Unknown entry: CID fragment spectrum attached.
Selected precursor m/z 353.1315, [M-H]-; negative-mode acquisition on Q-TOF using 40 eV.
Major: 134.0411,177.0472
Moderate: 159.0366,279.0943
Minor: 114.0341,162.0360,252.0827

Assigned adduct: [M-H]-. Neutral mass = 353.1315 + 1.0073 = 354.1388 Da.
78 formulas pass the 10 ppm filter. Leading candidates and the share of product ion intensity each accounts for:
C13H19FN8OS +0.3 ppm, 100%
C20H19FN2O3 +2.3 ppm, 100%
C15H20ClFN6O +4.7 ppm, 100%
C18H16F2N6 -4.7 ppm, 100%
Coverage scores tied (C20H19FN2O3, C18H16F2N6); formula set to C20H19FN2O3 (+2.3 ppm, RDBE 12).
Interpreting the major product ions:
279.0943 C17H12FN2O-, loss of C3H6O2
177.0472 C9H6FN2O-, loss of C11H12O2
159.0366 C9H4FN2-, loss of C11H14O3
134.0411 C8H5FN-, loss of C12H13NO3
The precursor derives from methyl 3-[(5-fluoro-1H-indol-2-yl)formamido]-3-(4-methylphenyl)propanoate (C20H19FN2O3), SMILES COC(=O)CC(NC(=O)c1cc2cc(F)ccc2[nH]1)c1ccc(C)cc1.
